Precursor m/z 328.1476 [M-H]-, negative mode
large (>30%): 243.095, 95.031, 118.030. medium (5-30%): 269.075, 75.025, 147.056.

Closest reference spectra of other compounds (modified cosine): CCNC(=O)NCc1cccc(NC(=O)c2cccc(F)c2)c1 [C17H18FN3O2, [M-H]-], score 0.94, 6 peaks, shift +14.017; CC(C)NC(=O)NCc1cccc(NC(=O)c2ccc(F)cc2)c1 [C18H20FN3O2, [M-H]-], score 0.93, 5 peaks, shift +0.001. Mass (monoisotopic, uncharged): 329.1540. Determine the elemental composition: C18H20FN3O2. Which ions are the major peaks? 269.075 C15H10FN2O2-, 243.095 C14H12FN2O-, 147.056 C8H7N2O-, 95.031 C6H4F-. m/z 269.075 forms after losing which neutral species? C3H9N. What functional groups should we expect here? amide; urea; benzene ring; aryl fluoride. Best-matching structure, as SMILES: CC(C)NC(=O)NCc1cccc(NC(=O)c2cccc(F)c2)c1. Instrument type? Bruker timsTOF Pro 2. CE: 40 eV. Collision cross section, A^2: 180.8.
